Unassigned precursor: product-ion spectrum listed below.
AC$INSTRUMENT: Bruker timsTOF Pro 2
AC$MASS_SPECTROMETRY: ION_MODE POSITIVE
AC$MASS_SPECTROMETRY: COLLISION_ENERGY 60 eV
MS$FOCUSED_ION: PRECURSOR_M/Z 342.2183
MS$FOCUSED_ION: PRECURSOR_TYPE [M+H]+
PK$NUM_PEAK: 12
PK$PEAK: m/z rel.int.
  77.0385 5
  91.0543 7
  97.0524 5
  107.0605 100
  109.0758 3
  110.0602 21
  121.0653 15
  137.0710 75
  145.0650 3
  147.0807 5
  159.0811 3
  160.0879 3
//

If [M+H]+ is correct, the neutral compound is 342.2183 - 1.0073 = 341.2110 Da.
Of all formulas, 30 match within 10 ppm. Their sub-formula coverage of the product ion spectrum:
C17H28FN3O3 -1.3 ppm, 97%
C20H27N3O2 +2.0 ppm, 97%
C13H24FN9O +6.6 ppm, 99%
C17H31N3O2S -7.8 ppm, 96%
Fragment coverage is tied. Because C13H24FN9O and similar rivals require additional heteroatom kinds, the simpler C20H27N3O2 is chosen (+2.0 ppm; RDBE 9).
Key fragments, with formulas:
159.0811 C11H11O+, loss of C9H17N3O
147.0807 C10H11O+, loss of C10H17N3O
145.0650 C10H9O+, loss of C10H19N3O
137.0710 C7H9N2O+, loss of C13H19NO
121.0653 C8H9O+, loss of C12H19N3O
109.0758 C6H9N2+, loss of C14H19NO2
107.0605 C6H7N2+, loss of C14H21NO2
91.0543 C7H7+, loss of C13H21N3O2; benzyl/tropylium
77.0385 C6H5+, loss of C14H23N3O2; phenyl
Annotated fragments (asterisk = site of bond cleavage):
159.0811 *C(c1cccc(OC)c1)C(*)(C)C
147.0807 *CCC(*)c1cccc(OC)c1
145.0650 *CCC(*)c1cccc(OC)c1
137.0710 *Cc1n[nH]c2c1COCC2
Formula C20H27N3O2 - structure COc1cccc(C2CCN(Cc3n[nH]c4c3COCC4)C2(C)C)c1.
